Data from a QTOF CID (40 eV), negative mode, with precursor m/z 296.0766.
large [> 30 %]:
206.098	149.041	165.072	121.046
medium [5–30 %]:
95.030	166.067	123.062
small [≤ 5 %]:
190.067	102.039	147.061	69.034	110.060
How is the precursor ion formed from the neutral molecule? [M-H]-
Mass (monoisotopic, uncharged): 297.0835
State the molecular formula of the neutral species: C14H16FNO3S
Functional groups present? carboxylic acid, amide, thioether, benzene ring, aryl fluoride
Structure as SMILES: O=C(CCc1ccc(F)cc1)NC1(C(=O)O)CCSC1
